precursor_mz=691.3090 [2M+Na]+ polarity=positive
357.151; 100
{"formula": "C17H20F2N4O", "precursor_ion": "C34H40F4N8NaO2+", "instrument": "Bruker timsTOF Pro 2", "collision_energy": "stepped 20/40/60 eV", "ccs": "248.6"}
